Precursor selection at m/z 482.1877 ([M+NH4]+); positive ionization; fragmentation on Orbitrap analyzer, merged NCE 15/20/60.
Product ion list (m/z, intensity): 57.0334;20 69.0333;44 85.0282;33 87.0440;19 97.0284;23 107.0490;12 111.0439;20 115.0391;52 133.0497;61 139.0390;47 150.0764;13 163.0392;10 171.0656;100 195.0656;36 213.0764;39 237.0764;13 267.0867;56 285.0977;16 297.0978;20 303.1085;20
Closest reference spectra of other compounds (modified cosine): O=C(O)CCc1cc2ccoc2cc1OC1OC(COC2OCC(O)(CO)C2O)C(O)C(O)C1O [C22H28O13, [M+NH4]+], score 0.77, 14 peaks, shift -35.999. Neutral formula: C19H28O13. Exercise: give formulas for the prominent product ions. 267.0867 C13H15O6+, 213.0764 C10H13O5+, 195.0656 C10H11O4+, 171.0656 C8H11O4+, 139.0390 C7H7O3+, 133.0497 C5H9O4+, 115.0391 C5H7O3+, 69.0333 C4H5O+. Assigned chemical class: Organic oxygen compounds > Organooxygen compounds > Carbohydrates and carbohydrate conjugates. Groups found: phenol; alcohol; methoxy; glycoside; benzene ring. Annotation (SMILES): O(C)c1cc(OC2OC(COC3OCC(O)(CO)C3O)C(O)C(O)C2O)cc(OC)c1O.
